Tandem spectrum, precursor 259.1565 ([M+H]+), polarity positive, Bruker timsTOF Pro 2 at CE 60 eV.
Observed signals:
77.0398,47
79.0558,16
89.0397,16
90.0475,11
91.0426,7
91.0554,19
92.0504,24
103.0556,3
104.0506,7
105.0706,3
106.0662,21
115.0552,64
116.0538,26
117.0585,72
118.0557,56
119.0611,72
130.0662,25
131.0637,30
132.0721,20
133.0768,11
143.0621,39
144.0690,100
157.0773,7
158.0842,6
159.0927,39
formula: C14H18N4O
smiles: c1cccc2c(CCNC(=O)NC3CC3)nn(C)c12
